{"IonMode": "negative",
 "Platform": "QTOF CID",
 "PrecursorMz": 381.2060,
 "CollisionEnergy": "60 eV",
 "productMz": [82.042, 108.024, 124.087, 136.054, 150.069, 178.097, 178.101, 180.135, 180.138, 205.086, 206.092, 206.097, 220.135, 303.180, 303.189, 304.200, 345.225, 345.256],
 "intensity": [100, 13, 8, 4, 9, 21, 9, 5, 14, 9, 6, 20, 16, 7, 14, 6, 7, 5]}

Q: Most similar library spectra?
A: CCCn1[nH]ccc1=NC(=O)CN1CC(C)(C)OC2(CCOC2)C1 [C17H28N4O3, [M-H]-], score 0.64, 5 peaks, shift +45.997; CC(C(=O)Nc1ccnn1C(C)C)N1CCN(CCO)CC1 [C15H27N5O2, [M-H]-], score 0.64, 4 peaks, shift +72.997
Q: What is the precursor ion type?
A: [M+Cl]-
Q: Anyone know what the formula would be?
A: C19H30N4O2
Q: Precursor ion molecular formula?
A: C19H30ClN4O2-
Q: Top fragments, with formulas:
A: 180.138 C11H18NO-; 178.097 C9H12N3O-; 82.042 C3H4N3-
Q: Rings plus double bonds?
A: 7
Q: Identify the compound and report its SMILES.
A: CC(C)n1nccc1NC(=O)C1CC(=O)N(C2CCCC(C)C2C)C1
